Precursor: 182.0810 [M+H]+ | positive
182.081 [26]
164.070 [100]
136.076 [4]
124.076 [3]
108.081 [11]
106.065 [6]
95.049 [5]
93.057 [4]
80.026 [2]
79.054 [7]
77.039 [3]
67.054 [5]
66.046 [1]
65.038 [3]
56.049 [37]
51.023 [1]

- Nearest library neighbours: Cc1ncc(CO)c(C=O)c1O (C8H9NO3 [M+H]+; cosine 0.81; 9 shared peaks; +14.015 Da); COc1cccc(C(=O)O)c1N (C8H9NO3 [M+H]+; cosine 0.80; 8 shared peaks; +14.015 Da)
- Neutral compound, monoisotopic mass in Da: 181.0739
- Which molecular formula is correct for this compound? C9H11NO3
- Neutral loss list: H2O (water) to 164.070; CH2O2 (formic acid (or H2O + CO)) to 136.076
- Identify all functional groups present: carboxylic acid, pyridine
- SMILES: Cc1cc(C)n(C)c(=O)c1C(=O)O
- Instrument: Orbitrap ID-X, MSn scans merged into one pseudo-MS2
- Collision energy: merged NCE 20/30/40/60
